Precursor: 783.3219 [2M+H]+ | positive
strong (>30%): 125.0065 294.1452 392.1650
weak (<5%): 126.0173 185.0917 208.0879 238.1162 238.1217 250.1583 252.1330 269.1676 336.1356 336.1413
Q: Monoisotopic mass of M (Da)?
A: 391.1566
Q: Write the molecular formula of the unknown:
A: C19H25N3O4S
Q: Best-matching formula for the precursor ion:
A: C38H51N6O8S2+
Q: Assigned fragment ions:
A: 294.1452 C14H20N3O4+, 125.0065 C6H5OS+
Q: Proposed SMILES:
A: CCC(=O)N1CC2OC(=O)N(C3CCN(C(=O)c4ccc(C)s4)CC3)C2C1
Q: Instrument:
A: Bruker timsTOF Pro 2
Q: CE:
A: 60 eV
Q: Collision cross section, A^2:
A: 272.2
